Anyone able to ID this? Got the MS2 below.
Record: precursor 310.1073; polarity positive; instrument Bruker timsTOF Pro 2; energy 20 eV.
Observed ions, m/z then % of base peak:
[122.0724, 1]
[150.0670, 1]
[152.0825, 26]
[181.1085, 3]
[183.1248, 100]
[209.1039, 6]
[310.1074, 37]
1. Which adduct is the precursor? [M+H]+
2. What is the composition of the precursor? C13H17ClN5O2+
3. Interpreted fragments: 209.1039 C9H13N4O2+; 183.1248 C8H15N4O+; 152.0825 C7H10N3O+
4. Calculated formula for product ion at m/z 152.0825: C7H10N3O+
5. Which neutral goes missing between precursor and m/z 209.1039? C4H4ClN
6. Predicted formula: C13H16ClN5O2
7. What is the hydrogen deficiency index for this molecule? 8
8. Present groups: amide; aryl chloride
9. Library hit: 4-chloro-N-methyl-N-{[(2S,3S)-3-(1H-1,2,4-triazol-5-yl)oxolan-2-yl]methyl}-1H-pyrrole-2-carboxamide
10. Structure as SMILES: CN(CC1OCCC1c1ncn[nH]1)C(=O)c1cc(Cl)c[nH]1
